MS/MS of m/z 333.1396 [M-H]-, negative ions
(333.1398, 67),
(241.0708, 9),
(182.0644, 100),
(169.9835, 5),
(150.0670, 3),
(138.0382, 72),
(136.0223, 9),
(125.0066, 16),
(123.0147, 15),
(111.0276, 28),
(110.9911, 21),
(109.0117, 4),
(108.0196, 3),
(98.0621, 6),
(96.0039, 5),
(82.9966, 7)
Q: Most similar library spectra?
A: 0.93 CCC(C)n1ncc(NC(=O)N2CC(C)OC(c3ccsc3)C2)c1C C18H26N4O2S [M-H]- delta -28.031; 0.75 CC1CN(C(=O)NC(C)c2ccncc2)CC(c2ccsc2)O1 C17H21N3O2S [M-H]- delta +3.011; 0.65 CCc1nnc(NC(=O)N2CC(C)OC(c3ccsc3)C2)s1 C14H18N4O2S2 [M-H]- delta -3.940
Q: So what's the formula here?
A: C16H22N4O2S
Q: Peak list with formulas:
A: 182.0644 C9H12NOS-; 138.0382 C7H8NS-; 125.0066 C6H5OS-; 111.0276 C6H7S-; 110.9911 C5H3OS-
Q: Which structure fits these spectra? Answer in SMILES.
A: CC1CN(C(=O)Nc2cnn(C(C)C)c2)CC(c2ccsc2)O1
Q: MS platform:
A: Bruker timsTOF Pro 2
Q: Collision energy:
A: stepped 20/40/60 eV
Q: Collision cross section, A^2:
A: 186.4
